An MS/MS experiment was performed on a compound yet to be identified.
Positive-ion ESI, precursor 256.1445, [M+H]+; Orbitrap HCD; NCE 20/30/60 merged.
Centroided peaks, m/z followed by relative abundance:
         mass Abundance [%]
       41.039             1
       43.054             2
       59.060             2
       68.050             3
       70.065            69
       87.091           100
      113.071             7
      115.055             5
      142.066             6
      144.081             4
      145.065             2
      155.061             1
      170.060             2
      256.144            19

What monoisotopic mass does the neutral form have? 255.1372
Which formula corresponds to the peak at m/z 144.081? C10H10N+
The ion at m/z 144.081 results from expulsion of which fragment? C5H8N2O
Notable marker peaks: 70.065 = pyrrolinium (proline/pyrrolidine immonium)
Neutral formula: C15H17N3O
Unsaturation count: 9
Structure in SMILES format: N(C(=O)NC1CCNC1)c1cccc2ccccc12
